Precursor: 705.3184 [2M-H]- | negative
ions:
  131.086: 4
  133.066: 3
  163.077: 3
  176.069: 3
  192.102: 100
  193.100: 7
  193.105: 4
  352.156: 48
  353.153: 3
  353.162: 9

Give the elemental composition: C21H23NO4. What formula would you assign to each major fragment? 352.156 C21H22NO4-; 192.102 C11H14NO2-; 133.066 C9H9O-; 131.086 C10H11-. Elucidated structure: Cc1cccc(CC(CNC(=O)C2CCOc3ccccc32)C(=O)O)c1. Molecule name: 3-[(3,4-dihydro-2H-1-benzopyran-4-yl)formamido]-2-[(3-methylphenyl)methyl]propanoic acid. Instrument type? Bruker timsTOF Pro 2. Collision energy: 60 eV. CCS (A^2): 267.0.
